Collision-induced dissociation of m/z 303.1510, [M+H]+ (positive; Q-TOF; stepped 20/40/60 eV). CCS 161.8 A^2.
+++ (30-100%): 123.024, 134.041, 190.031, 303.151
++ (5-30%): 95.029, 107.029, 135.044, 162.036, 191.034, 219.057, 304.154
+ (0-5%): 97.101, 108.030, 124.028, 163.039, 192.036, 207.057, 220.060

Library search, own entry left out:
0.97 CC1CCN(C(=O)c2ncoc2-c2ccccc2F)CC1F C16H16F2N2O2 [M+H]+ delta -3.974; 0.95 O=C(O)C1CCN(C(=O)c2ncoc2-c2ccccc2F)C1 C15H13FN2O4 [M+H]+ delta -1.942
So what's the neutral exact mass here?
302.1431
What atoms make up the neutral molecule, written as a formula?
C17H19FN2O2
Product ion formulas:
219.057 C11H8FN2O2+; 190.031 C10H5FNO2+; 162.036 C9H5FNO+; 134.041 C8H5FN+; 95.029 C6H4F+
Which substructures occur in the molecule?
amide, benzene ring, pyrrolidine, aryl fluoride
What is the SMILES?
CC1CN(C(=O)c2ncoc2-c2ccccc2F)C(C)C1C
